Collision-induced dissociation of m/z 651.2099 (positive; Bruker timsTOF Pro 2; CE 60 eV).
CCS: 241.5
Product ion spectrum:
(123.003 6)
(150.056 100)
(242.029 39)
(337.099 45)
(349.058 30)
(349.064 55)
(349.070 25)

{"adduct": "[2M+Na]+", "formula": "C14H19FN2O3S", "rdbe": "6", "groups": "amide; sulfonamide; benzene ring; aryl fluoride", "smiles": "CCN(CC)S(=O)(=O)CC(=O)N1CCc2cccc(F)c21"}
